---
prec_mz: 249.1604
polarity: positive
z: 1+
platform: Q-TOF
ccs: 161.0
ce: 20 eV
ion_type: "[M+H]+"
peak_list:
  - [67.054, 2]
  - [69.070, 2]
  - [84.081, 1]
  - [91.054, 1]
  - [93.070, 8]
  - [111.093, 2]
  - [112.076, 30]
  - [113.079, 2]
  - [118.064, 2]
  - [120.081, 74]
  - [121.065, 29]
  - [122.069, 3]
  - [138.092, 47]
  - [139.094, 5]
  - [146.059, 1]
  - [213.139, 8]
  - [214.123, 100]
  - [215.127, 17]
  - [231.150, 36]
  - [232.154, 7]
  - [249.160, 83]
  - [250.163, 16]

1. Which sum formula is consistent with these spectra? C14H20N2O2
2. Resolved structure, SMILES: NC1CCC(C(=O)NCc2ccccc2CO)C1
3. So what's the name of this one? 3-amino-N-{[2-(hydroxymethyl)phenyl]methyl}cyclopentane-1-carboxamide
